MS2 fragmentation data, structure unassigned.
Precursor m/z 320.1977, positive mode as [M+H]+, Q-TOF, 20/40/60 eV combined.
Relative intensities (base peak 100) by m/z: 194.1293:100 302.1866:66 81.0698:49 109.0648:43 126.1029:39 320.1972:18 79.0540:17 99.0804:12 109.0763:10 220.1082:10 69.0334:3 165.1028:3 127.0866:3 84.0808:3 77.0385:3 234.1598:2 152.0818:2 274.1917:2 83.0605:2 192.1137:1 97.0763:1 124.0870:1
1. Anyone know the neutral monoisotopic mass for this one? 319.1896
2. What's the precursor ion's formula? C17H26N3O3+
3. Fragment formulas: 302.1866 C17H24N3O2+; 194.1293 C10H16N3O+; 126.1029 C6H12N3+; 109.0763 C6H9N2+; 109.0648 C7H9O+; 99.0804 C6H11O+; 81.0698 C6H9+; 79.0540 C6H7+
4. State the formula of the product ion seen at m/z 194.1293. C10H16N3O+
5. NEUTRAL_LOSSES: H2O (water) to 302.1866
6. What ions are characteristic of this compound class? 84.0808 = tetrahydropyridinium (piperidine type)
7. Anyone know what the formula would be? C17H25N3O3
8. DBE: 7
9. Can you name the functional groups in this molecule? amide; alcohol; piperidine
10. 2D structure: O=C(N1CCCC(c2noc(C3CC3)n2)C1)C1(O)CCCCC1
